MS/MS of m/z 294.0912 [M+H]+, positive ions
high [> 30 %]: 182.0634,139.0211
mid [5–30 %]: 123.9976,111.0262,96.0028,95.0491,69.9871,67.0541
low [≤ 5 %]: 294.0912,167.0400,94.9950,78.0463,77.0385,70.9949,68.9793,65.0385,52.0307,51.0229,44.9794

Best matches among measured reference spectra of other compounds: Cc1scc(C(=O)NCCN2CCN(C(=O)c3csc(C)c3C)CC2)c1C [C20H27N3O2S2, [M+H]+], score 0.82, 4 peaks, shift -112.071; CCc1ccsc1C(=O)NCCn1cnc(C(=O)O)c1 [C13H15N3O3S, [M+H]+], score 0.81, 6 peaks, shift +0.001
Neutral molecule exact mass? 293.0834
Which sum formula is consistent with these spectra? C13H15N3O3S
Translate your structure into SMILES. CCc1ccc(C(=O)NCCn2cnc(C(=O)O)c2)s1
Q: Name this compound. 1-{2-[(5-ethylthiophen-2-yl)formamido]ethyl}-1H-imidazole-4-carboxylic acid
Instrument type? Orbitrap ID-X, MSn scans merged into one pseudo-MS2
Collision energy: NCE 15/20/40/60 merged
